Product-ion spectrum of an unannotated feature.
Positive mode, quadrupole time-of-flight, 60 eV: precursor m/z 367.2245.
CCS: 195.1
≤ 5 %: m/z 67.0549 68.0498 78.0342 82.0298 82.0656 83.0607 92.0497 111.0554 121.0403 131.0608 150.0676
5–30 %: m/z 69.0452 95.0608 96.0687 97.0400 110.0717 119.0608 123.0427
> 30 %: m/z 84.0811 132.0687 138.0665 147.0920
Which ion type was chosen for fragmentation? [M+H]+
Determine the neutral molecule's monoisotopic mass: 366.2168
Which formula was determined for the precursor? C20H27N6O+
Top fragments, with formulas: 147.0920 C9H11N2+; 138.0665 C6H8N3O+; 132.0687 C8H8N2+; 119.0608 C7H7N2+; 110.0717 C5H8N3+; 96.0687 C5H8N2+; 95.0608 C5H7N2+; 84.0811 C5H10N+
Looking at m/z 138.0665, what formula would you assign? C6H8N3O+
If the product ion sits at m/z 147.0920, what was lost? C11H16N4O
What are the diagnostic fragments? 84.0811 = tetrahydropyridinium (piperidine type)
Which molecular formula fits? C20H26N6O
Ring/double-bond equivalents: 11
Key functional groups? urea; benzene ring; piperidine; imidazole; pyrazole
Enter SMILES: CCc1nc2ccccc2n1C1CCN(C(=O)Nc2cn(C)nc2C)CC1
